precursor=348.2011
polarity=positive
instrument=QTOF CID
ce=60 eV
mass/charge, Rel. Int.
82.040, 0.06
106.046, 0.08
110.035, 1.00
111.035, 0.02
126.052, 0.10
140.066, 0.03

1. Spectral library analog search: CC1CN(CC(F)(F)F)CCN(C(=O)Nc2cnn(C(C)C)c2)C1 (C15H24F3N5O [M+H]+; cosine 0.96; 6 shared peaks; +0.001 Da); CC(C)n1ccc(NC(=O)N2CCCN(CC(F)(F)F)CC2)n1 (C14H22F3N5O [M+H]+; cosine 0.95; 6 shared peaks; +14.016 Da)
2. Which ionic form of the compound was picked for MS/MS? [M+H]+
3. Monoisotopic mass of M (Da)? 347.1933
4. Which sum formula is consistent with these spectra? C15H24F3N5O
5. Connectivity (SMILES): CC(C)Cn1cc(NC(=O)N2CCN(CC(F)(F)F)C(C)C2)cn1
